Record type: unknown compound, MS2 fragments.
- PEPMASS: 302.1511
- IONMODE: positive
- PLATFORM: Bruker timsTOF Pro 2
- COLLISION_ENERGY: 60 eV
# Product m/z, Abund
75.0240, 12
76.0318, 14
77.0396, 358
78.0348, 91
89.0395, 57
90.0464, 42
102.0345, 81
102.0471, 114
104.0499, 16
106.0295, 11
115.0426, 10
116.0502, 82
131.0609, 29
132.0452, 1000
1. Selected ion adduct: [M+H]+
2. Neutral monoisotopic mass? 301.1426
3. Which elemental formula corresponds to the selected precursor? C16H20N3O3+
4. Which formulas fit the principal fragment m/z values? 116.0502 C8H6N+; 102.0471 C8H6+; 90.0464 C7H6+; 89.0395 C7H5+; 77.0396 C6H5+
5. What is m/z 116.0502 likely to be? C8H6N+
6. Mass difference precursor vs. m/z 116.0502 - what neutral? C8H14N2O3
7. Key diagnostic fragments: 77.0396 = phenyl
8. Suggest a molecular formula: C16H19N3O3
9. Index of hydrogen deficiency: 9
10. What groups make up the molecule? ester; methoxy; tertiary amine; benzene ring
11. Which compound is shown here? methyl 2-(3-{4-[(dimethylamino)methyl]phenyl}-1,2,4-oxadiazol-5-yl)cyclopropane-1-carboxylate
12. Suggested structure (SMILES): COC(=O)C1CC1c1nc(-c2ccc(CN(C)C)cc2)no1
